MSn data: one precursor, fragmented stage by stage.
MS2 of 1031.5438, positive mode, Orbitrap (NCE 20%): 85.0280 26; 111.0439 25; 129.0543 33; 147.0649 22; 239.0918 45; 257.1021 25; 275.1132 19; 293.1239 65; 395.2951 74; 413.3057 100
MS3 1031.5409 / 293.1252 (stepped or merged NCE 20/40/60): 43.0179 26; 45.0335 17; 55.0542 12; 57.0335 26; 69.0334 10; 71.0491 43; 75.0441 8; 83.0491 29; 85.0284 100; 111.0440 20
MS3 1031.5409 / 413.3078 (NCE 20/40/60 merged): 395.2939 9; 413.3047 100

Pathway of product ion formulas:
C51H83O21+, minus C39H62O13 gives C12H21O8+
{"adduct": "[M+H-H2O]+", "formula": "C51H84O22", "class": "Lipids and lipid-like molecules / Steroids and steroid derivatives", "np_class": "Terpenoids > Steroids > Furostane steroids", "smiles": "COC1(CCC(C)COC2OC(CO)C(O)C(O)C2O)OC2CC3C4CC=C5CC(OC6OC(CO)C(OC7OC(CO)C(O)C7O)C(OC7OC(C)C(O)C(O)C7O)C6O)CCC5(C)C4CCC3(C)C2C1C", "reported_from": "Paris polyphylla"}
